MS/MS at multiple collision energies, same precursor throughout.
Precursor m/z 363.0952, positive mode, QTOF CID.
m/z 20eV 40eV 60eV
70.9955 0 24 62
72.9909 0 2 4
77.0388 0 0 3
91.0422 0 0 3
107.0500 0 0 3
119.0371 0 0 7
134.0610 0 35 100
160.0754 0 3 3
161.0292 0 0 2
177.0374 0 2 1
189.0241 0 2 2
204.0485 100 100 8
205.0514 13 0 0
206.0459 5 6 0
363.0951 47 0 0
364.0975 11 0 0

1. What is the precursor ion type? [M+H]+
2. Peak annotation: 204.0485 C11H10NOS+
3. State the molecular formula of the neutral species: C16H18N4O2S2
4. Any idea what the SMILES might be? COCCn1cnnc1SCc1csc(-c2cccc(OC)c2)n1
